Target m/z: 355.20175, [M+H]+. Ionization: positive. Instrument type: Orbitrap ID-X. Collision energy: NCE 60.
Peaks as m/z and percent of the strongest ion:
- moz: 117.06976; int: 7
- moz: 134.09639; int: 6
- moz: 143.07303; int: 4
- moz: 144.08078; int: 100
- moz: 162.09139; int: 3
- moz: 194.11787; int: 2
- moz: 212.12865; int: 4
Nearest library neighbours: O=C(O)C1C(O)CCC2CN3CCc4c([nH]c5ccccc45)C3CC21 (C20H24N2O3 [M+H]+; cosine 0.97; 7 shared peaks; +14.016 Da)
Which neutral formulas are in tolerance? C21H26N2O3 (+0.4 ppm), C15H27N6O2P (+3.3 ppm), C16H26F4N2O2 (+4.0 ppm); 22 CHNOPSFCl formulas within 5 ppm
Proposed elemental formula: C21H26N2O3
Formula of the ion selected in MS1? C21H27N2O3+
Which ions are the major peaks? 212.12865 C11H18NO3+, 144.08078 C10H10N+, 143.07303 C10H9N+, 134.09639 C9H12N+, 117.06976 C9H9+
Q: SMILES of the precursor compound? COC(=O)C1C(O)CCC2CN3CCc4c([nH]c5ccccc45)C3CC21
Source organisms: Catharanthus roseus, Rauvolfia serpentina, Uncaria callophylla and 35 more
